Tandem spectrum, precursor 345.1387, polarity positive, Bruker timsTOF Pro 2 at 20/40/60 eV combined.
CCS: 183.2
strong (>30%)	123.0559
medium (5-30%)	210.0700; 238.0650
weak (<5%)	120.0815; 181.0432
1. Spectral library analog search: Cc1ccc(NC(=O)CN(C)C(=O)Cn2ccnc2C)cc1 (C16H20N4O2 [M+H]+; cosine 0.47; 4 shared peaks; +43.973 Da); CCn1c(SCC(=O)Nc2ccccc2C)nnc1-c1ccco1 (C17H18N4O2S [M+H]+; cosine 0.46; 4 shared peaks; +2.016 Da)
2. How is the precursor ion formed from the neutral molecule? [M+H]+
3. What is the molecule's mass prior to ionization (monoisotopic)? 344.1307
4. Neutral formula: C17H20N4O2S
5. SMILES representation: Cc1ccc(NC(=O)C2CSCN2C(=O)c2cc(C)nn2C)cc1
